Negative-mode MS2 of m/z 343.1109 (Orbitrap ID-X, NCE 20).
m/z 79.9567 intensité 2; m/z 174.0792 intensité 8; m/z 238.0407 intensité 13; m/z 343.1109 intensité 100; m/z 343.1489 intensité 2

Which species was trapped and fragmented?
[M-H]-
What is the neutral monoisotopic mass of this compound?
344.1195
Best-fit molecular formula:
C18H20N2O3S
Top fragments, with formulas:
238.0407 C10H10N2O3S-, 174.0792 C10H10N2O-
RDBE:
10
Does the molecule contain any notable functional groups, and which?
lactam, aniline nitrogen, sulfonamide, benzene ring
Structure, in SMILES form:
N(c1ccc2c(c1)CCC(=O)N2C)S(=O)(=O)Cc1cccc(C)c1
